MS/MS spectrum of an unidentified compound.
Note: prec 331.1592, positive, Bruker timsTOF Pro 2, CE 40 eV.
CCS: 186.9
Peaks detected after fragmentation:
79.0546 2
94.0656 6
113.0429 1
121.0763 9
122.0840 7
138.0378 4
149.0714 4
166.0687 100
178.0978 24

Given [M+H]+, one obtains M = 331.1592 - 1.0073 = 330.1519 Da.
Formula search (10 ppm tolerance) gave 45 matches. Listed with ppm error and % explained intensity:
C17H22N4OS +1.5 ppm, 99%
C14H23FN4O2S -2.0 ppm, 100%
C15H27N2O2PS -3.5 ppm, 84%
C16H27ClN2OS -4.1 ppm, 84%
C10H19FN10S +6.2 ppm, 82%
Tied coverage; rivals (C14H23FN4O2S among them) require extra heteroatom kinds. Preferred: C17H22N4OS, +1.5 ppm, RDBE 9.
Consistent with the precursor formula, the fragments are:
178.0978 C9H12N3O+, loss of C8H11NS
166.0687 C9H12NS+, loss of C8H11N3O
149.0714 C8H9N2O+, loss of C9H14N2S
122.0840 C7H10N2+, loss of C10H13N2OS
121.0763 C7H9N2+, loss of C10H14N2OS
Give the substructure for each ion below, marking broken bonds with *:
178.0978 *CNC(=O)c1ccnc(N(C)C)c1
166.0687 *CCc1nc2c(s1)CCCC2
149.0714 *C(=O)c1ccnc(N(C)C)c1
122.0840 *c1ccnc(N(C)C)c1
This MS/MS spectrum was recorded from CN(C)c1cc(C(=O)NCCc2nc3c(s2)CCCC3)ccn1, which has the formula C17H22N4OS.
